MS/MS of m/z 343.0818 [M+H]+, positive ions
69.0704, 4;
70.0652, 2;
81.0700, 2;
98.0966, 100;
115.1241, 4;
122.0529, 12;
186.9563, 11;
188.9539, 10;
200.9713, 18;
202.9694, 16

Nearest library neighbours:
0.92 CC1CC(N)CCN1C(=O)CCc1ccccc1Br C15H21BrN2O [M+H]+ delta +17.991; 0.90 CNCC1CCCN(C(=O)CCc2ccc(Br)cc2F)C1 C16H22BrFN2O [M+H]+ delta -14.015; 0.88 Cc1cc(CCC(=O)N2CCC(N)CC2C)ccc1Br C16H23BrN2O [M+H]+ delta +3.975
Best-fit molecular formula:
C15H20BrFN2O
MS2 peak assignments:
200.9713 C8H7BrF+; 186.9563 C7H5BrF+; 122.0529 C8H7F+; 115.1241 C6H15N2+; 98.0966 C6H12N+; 69.0704 C5H9+
Name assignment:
1-(4-amino-2-methylpiperidin-1-yl)-3-(4-bromo-2-fluorophenyl)propan-1-one
Structure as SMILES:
CC1CC(N)CCN1C(=O)CCc1ccc(Br)cc1F
MS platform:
Bruker timsTOF Pro 2
Collision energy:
40 eV
Collision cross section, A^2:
168.4
